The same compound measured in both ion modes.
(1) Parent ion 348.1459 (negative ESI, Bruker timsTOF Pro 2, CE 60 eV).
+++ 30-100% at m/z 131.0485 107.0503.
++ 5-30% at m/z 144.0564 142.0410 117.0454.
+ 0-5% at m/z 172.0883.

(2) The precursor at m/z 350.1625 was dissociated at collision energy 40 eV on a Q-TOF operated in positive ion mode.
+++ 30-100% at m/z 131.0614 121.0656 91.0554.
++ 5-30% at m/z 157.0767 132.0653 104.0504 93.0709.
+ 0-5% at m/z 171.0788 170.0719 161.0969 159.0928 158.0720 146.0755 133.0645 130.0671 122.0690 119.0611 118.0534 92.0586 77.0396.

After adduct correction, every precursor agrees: 349.1532 from 348.1459 as [M-H]-, 349.1552 from 350.1625 as [M+H]+.
{"formula": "C19H19N5O2", "fragments": "from the [M-H]- precursor, 142.0410 C8H4N3-, 131.0485 C9H7O-, 107.0503 C7H7O-", "smiles": "Cc1ccccc1OCC(=O)Nc1ccccc1-c1nnnn1C1CC1"}
